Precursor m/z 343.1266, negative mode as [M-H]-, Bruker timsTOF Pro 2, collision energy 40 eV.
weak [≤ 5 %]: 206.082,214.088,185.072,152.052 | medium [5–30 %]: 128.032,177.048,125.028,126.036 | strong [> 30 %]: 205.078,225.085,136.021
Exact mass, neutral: 344.1336
Can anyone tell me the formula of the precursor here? C19H17F2N2O2-
Assign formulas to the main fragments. 225.085 C11H11F2N2O-, 205.078 C11H10FN2O-, 136.021 C7H3FNO-
Looking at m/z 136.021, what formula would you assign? C7H3FNO-
Fragment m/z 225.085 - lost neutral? C8H6O
What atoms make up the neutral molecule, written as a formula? C19H18F2N2O2
What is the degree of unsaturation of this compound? 11
Groups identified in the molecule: amide; benzene ring; pyrrolidine; aryl fluoride
SMILES: N(C(=O)C1CCCN1C(=O)Cc1ccccc1)c1cc(F)ccc1F
